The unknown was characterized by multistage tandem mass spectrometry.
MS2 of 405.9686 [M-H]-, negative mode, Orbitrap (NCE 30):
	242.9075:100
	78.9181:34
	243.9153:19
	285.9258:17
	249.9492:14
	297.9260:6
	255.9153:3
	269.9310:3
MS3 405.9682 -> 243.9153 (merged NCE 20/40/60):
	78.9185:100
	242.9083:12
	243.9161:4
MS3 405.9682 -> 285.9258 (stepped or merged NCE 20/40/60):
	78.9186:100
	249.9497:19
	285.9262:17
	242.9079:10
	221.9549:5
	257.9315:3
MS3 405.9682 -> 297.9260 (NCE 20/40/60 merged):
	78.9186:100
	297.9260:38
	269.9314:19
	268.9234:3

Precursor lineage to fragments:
C14H14BrClNO6- -(C6H10O5)-> C8H4BrClNO-
C14H14BrClNO6- -(C4H8O4)-> C10H6BrClNO2-
C14H14BrClNO6- -(C3H8O4)-> C11H6BrClNO2-
Formula: C14H15BrClNO6
Class: Organic oxygen compounds > Organooxygen compounds > Carbohydrates and carbohydrate conjugates
Smiles: OCC1OC(Oc2c[nH]c3ccc(Br)c(Cl)c23)C(O)C(O)C1O
Name: X-Gal
